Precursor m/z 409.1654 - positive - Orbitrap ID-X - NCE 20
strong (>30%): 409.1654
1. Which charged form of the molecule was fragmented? [M+H]+
2. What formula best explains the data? C25H20N4O2
